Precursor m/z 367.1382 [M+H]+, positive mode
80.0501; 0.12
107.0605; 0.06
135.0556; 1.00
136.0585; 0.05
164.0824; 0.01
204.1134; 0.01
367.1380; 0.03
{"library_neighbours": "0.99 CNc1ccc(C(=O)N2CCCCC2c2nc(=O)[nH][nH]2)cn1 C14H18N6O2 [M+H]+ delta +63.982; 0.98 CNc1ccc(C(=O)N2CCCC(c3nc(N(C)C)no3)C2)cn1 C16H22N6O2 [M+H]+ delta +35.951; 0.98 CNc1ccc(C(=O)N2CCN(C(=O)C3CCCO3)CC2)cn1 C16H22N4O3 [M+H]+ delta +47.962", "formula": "C17H17F3N4O2", "smiles": "CNc1ccc(C(=O)N2CCC(Oc3ccc(C(F)(F)F)cn3)C2)cn1", "name": "N-methyl-5-(3-{[5-(trifluoromethyl)pyridin-2-yl]oxy}pyrrolidine-1-carbonyl)pyridin-2-amine", "instrument": "Bruker timsTOF Pro 2", "collision_energy": "20/40/60 eV combined", "ccs": "185.4"}
